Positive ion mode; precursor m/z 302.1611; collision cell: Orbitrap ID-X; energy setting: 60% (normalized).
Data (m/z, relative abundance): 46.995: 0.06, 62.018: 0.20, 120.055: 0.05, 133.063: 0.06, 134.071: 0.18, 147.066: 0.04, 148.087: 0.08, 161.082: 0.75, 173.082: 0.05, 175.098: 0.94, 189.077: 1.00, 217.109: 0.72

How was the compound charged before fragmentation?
[M+H]+
Deduce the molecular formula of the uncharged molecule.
C15H19N5O2
Assigned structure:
Cn1c(N2CCOC(C(=O)NC3CC3)C2)nc2cccnc21
